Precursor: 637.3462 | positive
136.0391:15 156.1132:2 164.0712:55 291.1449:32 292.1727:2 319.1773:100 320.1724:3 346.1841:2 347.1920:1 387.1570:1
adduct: [2M+H]+
formula: C16H22N4O3
groups: amide; urea; pyridine; piperidine
smiles: CCOc1nccc(C)c1C(=O)N1CCC2C(C1)NC(=O)N2C
instrument: Bruker timsTOF Pro 2
collision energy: 40 eV
ccs: 244.6
